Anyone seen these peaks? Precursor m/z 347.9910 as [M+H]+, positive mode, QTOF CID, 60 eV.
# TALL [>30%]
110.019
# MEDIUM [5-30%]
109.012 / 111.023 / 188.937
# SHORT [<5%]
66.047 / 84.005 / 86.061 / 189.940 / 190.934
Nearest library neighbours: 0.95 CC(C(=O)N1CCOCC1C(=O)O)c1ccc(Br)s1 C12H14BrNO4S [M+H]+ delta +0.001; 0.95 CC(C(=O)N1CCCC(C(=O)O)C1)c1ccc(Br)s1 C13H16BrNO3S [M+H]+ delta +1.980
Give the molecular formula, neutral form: C12H14BrNO4S
Identify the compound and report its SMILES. CC(C(=O)N1CCOC(C(=O)O)C1)c1ccc(Br)s1
